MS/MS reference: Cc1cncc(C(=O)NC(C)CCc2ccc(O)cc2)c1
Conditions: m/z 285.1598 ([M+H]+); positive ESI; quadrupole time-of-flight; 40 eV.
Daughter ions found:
x=92.0501 y=19 (C6H6N+)
x=93.0575 y=4 (C6H7N+)
x=94.0658 y=38 (C6H8N+)
x=107.0499 y=32 (C7H7O+)
x=110.0606 y=4
x=120.0452 y=12 (C7H6NO+)
x=122.0608 y=19 (C7H8NO+)
x=137.0717 y=100 (C7H9N2O+)
CCS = 166.4
